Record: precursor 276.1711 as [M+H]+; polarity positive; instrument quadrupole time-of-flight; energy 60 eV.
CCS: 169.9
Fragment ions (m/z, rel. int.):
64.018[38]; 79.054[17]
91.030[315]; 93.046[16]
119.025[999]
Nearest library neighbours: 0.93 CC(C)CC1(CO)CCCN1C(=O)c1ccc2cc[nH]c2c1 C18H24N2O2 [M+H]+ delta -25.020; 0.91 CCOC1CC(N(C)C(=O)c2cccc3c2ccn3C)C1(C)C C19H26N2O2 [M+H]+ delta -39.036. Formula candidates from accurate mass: C8H21N9S (-0.9 ppm), C15H21N3O2 (+1.6 ppm), C10H22ClN7 (+4.7 ppm); 8 CHNOPSFCl formulas within 10 ppm. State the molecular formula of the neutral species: C15H21N3O2. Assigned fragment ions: 119.025 C6H3N2O+, 91.030 C5H3N2+, 64.018 C4H2N+. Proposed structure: C1COC(C(C)(C)C)C1CNC(=O)c1c[nH]c(C#N)c1.
